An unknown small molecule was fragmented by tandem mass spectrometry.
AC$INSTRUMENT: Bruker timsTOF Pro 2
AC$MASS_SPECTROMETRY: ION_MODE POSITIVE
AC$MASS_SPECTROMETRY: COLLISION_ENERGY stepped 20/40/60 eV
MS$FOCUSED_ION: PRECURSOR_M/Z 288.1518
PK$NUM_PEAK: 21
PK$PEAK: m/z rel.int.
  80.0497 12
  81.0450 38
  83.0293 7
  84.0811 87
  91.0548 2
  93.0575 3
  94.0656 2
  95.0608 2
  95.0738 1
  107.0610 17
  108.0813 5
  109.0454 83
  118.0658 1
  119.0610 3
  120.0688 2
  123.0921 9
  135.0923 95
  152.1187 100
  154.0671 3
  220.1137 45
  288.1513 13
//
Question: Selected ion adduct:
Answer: [M+H]+
Question: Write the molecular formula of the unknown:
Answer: C16H18FN3O
Question: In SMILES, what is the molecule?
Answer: O=C(Cc1ccccc1F)N1CCCCC1c1cn[nH]c1
